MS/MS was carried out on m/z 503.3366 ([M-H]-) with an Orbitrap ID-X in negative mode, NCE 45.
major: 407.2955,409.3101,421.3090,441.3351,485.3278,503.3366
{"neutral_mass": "504.3451", "candidate_formulas": "C20H46F2N6O6 (-1.6 ppm), C30H48O6 (-2.4 ppm), C26H52N2O3S2 (+3.8 ppm); 36 CHNOPSFCl formulas within 5 ppm", "formula": "C30H48O6", "fragments": "485.3278 C30H45O5-; 441.3351 C29H45O3-; 421.3090 C29H41O2-; 409.3101 C28H41O2-; 407.2955 C28H39O2-", "neutral_losses": "H2O (water) to 485.3278", "class": "Prenol lipids / Triterpenoids", "np_class": "Terpenoids / Triterpenoids / Oleanane triterpenoids", "smiles": "OC1C(O)CC2(C)C(CCC3(C)C2CC=C2C4C(O)C(C)(C)CCC4(C(=O)O)CCC23C)C1(C)CO", "name": "arjungenin", "reported_from": "Vochysia divergens, Terminalia engleri, Terminalia chebula, Terminalia arjuna and others"}
